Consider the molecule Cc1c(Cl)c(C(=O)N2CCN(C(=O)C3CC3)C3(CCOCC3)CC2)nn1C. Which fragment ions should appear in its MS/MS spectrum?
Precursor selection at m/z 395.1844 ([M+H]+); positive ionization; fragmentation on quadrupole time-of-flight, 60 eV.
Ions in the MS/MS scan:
# HIGH
157.0176,156.0332,200.0592
# MID
112.0761,199.0746
# LOW
279.1378,81.0710,79.0549
Ion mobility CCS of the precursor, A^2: 189.0
